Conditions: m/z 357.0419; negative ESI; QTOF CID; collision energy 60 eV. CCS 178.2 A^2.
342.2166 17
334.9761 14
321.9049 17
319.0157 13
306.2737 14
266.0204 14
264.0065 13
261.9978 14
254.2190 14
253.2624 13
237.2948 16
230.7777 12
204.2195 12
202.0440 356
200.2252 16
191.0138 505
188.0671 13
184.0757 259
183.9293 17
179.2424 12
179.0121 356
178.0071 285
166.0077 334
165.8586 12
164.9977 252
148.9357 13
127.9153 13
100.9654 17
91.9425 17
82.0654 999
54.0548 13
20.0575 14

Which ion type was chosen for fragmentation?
[M-H]-
Mass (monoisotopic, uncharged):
358.0487
Formulas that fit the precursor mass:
C15H16Cl2N2O4 (+1.3 ppm), C16H13F3O4S (+1.4 ppm), C9H8ClF5N8 (+3.1 ppm), C10H14F3N4O3PS (+4.3 ppm), C14H16ClF4O2P (-5.8 ppm); 151 CHNOPSFCl formulas within 10 ppm
Which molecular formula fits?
C15H16Cl2N2O4
Main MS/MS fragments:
178.0071 C9H5ClNO-, 166.0077 C8H5ClNO-, 82.0654 C5H8N-
Please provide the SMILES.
c1(Cl)ccc(Cl)cc1C(=O)N1CC(C(=O)NC)CCC1C(=O)O
